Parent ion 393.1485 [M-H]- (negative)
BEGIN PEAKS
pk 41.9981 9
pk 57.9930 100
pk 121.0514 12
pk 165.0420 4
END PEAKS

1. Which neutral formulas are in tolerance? C20H19FN6O2 (+1.1 ppm), C10H25F3N8OS2 (+3.3 ppm), C16H27FN2O6S (-4.1 ppm); 66 CHNOPSFCl formulas within 5 ppm
2. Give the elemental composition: C20H19FN6O2
3. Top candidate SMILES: O=C(NO)c1cnc(N2CC3C(C2)C3NCc2ccc3cc(F)ccc3n2)nc1
4. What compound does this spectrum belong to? Nanatinostat
5. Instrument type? Orbitrap ID-X
6. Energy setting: NCE 60%
